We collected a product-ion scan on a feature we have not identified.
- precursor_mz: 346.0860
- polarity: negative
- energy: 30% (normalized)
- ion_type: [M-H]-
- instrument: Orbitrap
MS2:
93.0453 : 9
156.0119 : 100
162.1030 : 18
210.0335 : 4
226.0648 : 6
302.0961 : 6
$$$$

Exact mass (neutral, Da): 347.0940
Precursor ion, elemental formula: C16H16N3O4S-
Note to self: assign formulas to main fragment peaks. 162.1030 C9H12N3-; 156.0119 C6H6NO2S-; 93.0453 C5H5N2-
Can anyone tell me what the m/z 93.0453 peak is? C5H5N2-
Which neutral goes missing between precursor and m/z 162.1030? C7H4O4S
Formula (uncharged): C16H17N3O4S
Rings/DBs: 10
Q: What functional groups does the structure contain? carboxylic acid; sulfonamide; benzene ring; pyrimidine
Give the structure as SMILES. Cc1ncc2c(n1)CCC(NS(=O)(=O)c1cccc(C(=O)O)c1)C2
